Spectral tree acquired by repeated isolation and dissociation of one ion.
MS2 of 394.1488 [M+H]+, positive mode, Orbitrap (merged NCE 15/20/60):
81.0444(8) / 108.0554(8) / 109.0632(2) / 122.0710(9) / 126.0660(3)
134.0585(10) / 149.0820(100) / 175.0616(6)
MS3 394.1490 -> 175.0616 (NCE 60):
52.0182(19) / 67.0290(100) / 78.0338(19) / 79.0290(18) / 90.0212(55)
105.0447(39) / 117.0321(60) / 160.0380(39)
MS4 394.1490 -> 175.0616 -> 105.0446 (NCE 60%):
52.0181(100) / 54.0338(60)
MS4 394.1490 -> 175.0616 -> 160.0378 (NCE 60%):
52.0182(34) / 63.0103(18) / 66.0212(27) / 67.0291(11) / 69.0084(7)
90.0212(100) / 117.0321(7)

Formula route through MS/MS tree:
C18H19F3N5O2+ -(C10H12F3NO)-> C8H7N4O+ -(CH3)-> C7H4N4O+
Formula: C18H18F3N5O2
Smiles: Cc1cc2nccc(NC(=O)NCc3ccc(COCC(F)(F)F)cc3)n2n1
